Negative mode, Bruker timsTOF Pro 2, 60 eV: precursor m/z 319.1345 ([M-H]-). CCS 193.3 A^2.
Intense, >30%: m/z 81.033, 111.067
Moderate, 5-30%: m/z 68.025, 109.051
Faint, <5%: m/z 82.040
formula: C14H20N6OS
smiles: CN(Cc1nnc[nH]1)C(=O)Nc1ncc(C2CCCCC2)s1
